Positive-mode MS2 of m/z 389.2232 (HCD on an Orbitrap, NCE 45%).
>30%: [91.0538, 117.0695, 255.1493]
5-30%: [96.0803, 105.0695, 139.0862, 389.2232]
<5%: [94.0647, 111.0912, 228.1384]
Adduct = [M+H]+
Formula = C25H28N2O2
Fragments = 255.1493 C16H19N2O+; 117.0695 C9H9+; 91.0538 C7H7+
Smiles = c1ccc(CC2COC(C3(C4=NC(Cc5ccccc5)CO4)CCCC3)=N2)cc1
